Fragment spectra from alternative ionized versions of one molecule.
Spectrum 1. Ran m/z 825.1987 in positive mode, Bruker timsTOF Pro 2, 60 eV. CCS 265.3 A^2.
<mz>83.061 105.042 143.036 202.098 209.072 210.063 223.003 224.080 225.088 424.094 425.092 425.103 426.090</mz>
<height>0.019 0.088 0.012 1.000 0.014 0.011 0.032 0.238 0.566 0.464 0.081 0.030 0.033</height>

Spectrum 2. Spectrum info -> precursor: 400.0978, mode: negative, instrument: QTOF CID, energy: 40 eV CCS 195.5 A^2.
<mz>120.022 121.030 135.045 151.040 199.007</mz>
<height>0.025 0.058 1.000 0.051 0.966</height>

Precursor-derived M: 401.1047 from 825.1987 as [2M+Na]+; 401.1051 from 400.0978 as [M-H]-.
Give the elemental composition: C19H19N3O5S
Q: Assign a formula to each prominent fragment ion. from the [M-H]- precursor, 199.007 C8H7O4S-; 135.045 C8H7O2-; 121.030 C7H5O2-
Structural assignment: COC(=O)c1cccc(S(=O)(=O)Nc2c(C)n(C)n(-c3ccccc3)c2=O)c1
